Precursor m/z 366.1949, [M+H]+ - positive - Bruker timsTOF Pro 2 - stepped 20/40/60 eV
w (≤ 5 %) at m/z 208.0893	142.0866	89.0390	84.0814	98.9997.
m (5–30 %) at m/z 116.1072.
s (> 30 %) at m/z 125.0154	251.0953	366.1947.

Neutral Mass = 365.1870
Precursor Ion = C19H29ClN3O2+
Diagnostic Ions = 125.0154 = chlorobenzyl; 84.0814 = tetrahydropyridinium (piperidine type)
Formula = C19H28ClN3O2
Groups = methoxy, tertiary amine, urea, benzene ring, piperidine, pyrrolidine, aryl chloride
Name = N-{1-[(4-chlorophenyl)methyl]piperidin-4-yl}-3-(methoxymethyl)pyrrolidine-1-carboxamide
Smiles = COCC1CCN(C(=O)NC2CCN(Cc3ccc(Cl)cc3)CC2)C1
